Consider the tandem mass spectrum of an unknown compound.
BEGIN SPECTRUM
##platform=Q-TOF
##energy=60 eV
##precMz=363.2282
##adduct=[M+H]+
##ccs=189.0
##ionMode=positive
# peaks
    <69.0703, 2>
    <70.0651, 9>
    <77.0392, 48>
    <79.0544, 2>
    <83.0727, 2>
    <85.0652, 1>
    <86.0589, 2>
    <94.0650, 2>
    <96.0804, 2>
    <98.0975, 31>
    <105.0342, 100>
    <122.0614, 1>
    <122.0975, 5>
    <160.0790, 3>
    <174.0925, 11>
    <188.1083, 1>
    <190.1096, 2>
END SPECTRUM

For [M+H]+ the neutral molecule weighs 363.2282 - 1.0073 = 362.2209.
Taking C20H30N2O4 from the 31 candidates at 10 ppm (+1.0 ppm error, RDBE 7).
Major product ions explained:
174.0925 C11H12NO+, loss of C9H19NO3
122.0975 C8H12N+, loss of C12H19NO4
105.0342 C7H5O+, loss of C13H26N2O3; benzoyl
98.0975 C6H12N+, loss of C14H19NO4
77.0392 C6H5+, loss of C14H26N2O4; phenyl
70.0651 C4H8N+, loss of C16H23NO4
Here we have N-(1-{2-hydroxy-3-[(oxolan-2-yl)methoxy]propyl}piperidin-4-yl)benzamide, C20H30N2O4, whose SMILES is O=C(NC1CCN(CC(O)COCC2CCCO2)CC1)c1ccccc1.
